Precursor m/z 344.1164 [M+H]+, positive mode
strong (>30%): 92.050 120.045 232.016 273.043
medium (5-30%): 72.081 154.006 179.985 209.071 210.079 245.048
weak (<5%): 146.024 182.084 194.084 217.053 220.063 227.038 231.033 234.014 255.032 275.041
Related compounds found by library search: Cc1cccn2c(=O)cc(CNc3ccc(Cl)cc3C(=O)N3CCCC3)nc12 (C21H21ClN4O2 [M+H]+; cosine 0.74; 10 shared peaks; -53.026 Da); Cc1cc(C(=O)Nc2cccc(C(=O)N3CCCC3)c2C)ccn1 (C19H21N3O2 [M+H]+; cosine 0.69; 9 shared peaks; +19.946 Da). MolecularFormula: C18H18ClN3O2. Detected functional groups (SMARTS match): amide, benzene ring, pyridine, pyrrolidine, aryl chloride. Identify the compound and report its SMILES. Cc1ncccc1C(=O)Nc1cc(Cl)ccc1C(=O)N1CCCC1. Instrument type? Bruker timsTOF Pro 2. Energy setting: 40 eV. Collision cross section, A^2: 188.3.
